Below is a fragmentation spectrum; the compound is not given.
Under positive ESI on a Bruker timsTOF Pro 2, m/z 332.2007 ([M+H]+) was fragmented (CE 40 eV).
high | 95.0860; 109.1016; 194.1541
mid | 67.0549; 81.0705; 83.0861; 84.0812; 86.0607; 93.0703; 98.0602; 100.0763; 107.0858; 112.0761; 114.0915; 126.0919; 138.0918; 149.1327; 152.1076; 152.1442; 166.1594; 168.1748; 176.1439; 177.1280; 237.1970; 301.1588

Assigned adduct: [M+H]+. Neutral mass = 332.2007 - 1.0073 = 331.1934 Da.
Candidate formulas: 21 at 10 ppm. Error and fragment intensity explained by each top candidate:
C13H23F2N7O +0.6 ppm, 100%
C15H29N3O3S +1.4 ppm, 100%
C16H30NO4P +6.6 ppm, 100%
Product-ion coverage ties C15H29N3O3S with C13H23F2N7O; formula assigned as C15H29N3O3S (+1.4 ppm, RDBE 3).
Assigned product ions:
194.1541 C12H20NO+, loss of C3H10N2O2S
177.1280 C12H17O+, loss of C3H13N3O2S
126.0919 C7H12NO+, loss of C8H18N2O2S
112.0761 C6H10NO+, loss of C9H20N2O2S
109.1016 C8H13+, loss of C7H17N3O3S
95.0860 C7H11+, loss of C8H19N3O3S
81.0705 C6H9+, loss of C9H21N3O3S
Rough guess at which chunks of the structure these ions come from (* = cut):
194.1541 *C(=O)N1CCCC2(CCCCC2)CC1
81.0705 *C1(*)CCCCC1
The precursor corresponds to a C15H29N3O3S species with structure CNS(=O)(=O)CCNC(=O)N1CCCC2(CCCCC2)CC1.
